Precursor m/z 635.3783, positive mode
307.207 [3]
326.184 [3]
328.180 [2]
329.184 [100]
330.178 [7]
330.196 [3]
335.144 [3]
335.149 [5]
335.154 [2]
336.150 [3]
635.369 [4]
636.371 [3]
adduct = [2M+Na]+
formula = C17H26N2O3
fragments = 329.184 C17H26N2NaO3+
instrument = Bruker timsTOF Pro 2
collision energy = 20 eV
ccs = 253.9
